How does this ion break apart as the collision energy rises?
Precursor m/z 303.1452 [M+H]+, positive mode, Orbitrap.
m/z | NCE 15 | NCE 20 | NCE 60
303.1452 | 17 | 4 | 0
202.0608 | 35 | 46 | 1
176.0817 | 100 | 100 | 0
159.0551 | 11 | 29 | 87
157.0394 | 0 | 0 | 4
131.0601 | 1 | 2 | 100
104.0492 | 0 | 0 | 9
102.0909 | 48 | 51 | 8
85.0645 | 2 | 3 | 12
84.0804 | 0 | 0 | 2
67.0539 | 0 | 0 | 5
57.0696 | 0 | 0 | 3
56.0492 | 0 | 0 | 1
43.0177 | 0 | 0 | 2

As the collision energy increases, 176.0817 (C9H10N3O+) gives way to 131.0601 (C8H7N2+) as the dominant ion.
Q: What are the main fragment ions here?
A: 202.0608 C10H8N3O2+; 176.0817 C9H10N3O+; 159.0551 C9H7N2O+; 131.0601 C8H7N2+; 102.0909 C5H12NO+; 85.0645 C5H9O+
Q: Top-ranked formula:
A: C15H18N4O3
Q: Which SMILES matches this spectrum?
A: O=C(NCc1nccnc1-c1ccoc1)NCC1CCCO1
